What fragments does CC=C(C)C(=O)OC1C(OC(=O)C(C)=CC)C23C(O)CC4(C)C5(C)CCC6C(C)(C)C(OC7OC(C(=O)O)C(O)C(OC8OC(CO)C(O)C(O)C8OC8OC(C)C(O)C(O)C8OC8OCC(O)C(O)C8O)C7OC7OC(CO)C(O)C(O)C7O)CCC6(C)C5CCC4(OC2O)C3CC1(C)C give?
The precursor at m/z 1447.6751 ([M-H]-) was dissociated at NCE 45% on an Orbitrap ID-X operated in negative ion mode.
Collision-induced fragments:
|mass|Abund|ion|
|---|---|---|
|71.013|72|C3H3O2-|
|73.029|31|C3H5O2-|
|85.029|41|C4H5O2-|
|87.009|29|C3H3O3-|
|89.024|29|C3H5O3-|
|99.045|100|C5H7O2-|
|101.024|26|C4H5O3-|
|113.024|42|C5H5O3-|
|115.040|64|C5H7O3-|
|131.035|82|C5H7O4-|
|143.035|68|C6H7O4-|
|205.071|58|C8H13O6-|
